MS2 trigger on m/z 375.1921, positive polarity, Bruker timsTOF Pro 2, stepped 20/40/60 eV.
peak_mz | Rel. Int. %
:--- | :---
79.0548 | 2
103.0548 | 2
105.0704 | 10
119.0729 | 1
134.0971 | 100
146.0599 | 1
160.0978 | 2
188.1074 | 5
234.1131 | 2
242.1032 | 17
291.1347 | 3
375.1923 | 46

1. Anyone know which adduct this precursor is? [M+H]+
2. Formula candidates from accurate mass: C20H26N2O5 (+1.7 ppm), C16H30F3O4P (+3.9 ppm), C25H26O3 (-9.0 ppm); 75 CHNOPSFCl formulas within 10 ppm
3. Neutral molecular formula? C20H26N2O5
4. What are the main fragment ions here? 242.1032 C11H16NO5+, 134.0971 C9H12N+, 105.0704 C8H9+
5. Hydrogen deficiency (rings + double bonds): 9
6. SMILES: Cc1cccc(N2CC(C(=O)N(CC(=O)O)C3CCOCC3)CC2=O)c1C
